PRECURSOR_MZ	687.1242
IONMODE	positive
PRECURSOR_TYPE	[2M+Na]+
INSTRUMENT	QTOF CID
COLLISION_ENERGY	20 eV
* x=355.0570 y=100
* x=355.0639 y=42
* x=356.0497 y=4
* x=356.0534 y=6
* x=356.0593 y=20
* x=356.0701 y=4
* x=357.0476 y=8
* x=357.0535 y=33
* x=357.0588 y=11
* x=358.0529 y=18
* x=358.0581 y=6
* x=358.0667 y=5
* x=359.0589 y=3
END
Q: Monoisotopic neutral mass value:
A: 332.0676
Q: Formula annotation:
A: C15H13ClN4O3
